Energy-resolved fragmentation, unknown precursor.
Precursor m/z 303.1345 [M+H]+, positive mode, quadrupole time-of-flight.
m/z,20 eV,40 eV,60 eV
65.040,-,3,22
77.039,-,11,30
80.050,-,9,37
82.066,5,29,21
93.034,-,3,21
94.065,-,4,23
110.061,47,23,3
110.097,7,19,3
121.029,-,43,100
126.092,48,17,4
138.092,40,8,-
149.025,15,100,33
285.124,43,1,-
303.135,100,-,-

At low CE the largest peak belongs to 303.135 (C16H19N2O4+); by high CE, 121.029 (C7H5O2+) is largest.
{"fragments": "285.124 C16H17N2O3+; 149.025 C8H5O3+; 138.092 C8H12NO+; 126.092 C7H12NO+; 121.029 C7H5O2+; 110.097 C7H12N+; 110.061 C6H8NO+; 94.065 C6H8N+", "formula": "C16H18N2O4", "smiles": "CCc1noc(CC)c1CNC(=O)c1cccc(C(=O)O)c1"}
